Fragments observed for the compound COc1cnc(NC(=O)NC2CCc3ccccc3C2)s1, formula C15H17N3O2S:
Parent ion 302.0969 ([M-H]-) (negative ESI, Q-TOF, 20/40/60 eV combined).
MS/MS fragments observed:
113.989  100%
287.073  95%
129.013  37%
84.986  11%
80.001  5%
302.098  4%
112.981  2%
CCS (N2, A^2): 200.3
